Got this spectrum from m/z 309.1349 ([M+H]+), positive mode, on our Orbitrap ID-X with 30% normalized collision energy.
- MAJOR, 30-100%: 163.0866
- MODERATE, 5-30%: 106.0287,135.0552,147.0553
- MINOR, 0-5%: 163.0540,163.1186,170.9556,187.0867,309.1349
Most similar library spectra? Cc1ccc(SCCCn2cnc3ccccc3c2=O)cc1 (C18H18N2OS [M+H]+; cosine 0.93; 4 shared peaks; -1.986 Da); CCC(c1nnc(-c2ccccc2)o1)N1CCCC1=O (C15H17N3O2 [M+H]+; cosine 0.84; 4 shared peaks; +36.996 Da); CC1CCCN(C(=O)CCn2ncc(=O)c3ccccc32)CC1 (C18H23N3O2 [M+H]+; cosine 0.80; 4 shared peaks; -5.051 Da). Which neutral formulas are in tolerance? C8H18FN8O2P (+0.6 ppm), C17H16N4O2 (+1.0 ppm), C10H16N10S (-1.3 ppm), C13H21FO7 (+1.6 ppm), C12H17ClN8 (+3.7 ppm); 18 CHNOPSFCl formulas within 5 ppm. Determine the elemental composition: C17H16N4O2. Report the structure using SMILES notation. O=C(NCCCn1cnc2ccccc2c1=O)c1ccncc1.
